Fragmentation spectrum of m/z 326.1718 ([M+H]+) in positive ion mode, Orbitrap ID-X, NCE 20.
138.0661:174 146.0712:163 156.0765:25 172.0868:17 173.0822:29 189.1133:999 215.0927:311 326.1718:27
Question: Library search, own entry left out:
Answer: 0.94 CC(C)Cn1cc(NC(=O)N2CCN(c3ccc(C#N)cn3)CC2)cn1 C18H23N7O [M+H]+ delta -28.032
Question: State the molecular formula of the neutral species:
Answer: C16H19N7O
Question: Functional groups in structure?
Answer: nitrile, urea, pyridine, piperazine, pyrazole
Question: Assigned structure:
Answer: CCn1cc(NC(=O)N2CCN(c3ccc(C#N)cn3)CC2)cn1
